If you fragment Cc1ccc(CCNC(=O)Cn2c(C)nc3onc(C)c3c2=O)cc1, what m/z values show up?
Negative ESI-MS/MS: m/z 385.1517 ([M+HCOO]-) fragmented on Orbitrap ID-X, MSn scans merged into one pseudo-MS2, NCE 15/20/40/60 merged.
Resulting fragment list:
178.0620: 999 [C8H8N3O2-] | 339.1457: 727 [C18H19N4O3-] | 44.9977: 102 | 164.0466: 88 [C7H6N3O2-] | 136.0516: 50 [C6H6N3O-] | 109.0406: 46 | 41.9983: 41 [CNO-] | 121.0281: 39 [C5H3N3O-] | 93.0456: 31 | 97.0406: 27 | 163.0388: 23 [C7H5N3O2-]
